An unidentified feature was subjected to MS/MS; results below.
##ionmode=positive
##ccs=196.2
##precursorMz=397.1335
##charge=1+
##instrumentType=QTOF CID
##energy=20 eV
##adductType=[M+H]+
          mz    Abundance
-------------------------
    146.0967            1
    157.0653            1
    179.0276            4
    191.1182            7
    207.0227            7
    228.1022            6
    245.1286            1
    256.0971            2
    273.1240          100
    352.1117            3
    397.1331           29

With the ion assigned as [M+H]+, the free molecule has mass 397.1335 - 1.0073 = 396.1262.
Of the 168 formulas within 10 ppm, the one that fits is C20H20N4O3S (+1.5 ppm, RDBE 13).
Consistent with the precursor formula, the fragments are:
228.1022 C14H14NO2+, loss of C6H7N3OS
191.1182 C11H15N2O+, loss of C9H6N2O2S
179.0276 C8H7N2OS+, loss of C12H14N2O2
Substructures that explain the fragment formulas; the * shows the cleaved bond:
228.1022 *CCC(=O)N1CCC(C(*)=O)(c2ccccc2)C1
191.1182 *N1CCC(C(N)=O)(c2ccccc2)C1
179.0276 *CCc1nc(-c2cccs2)no1
Annotated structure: 3-phenyl-1-{3-[3-(thiophen-2-yl)-1,2,4-oxadiazol-5-yl]propanoyl}pyrrolidine-3-carboxamide (C20H20N4O3S), NC(=O)C1(c2ccccc2)CCN(C(=O)CCc2nc(-c3cccs3)no2)C1
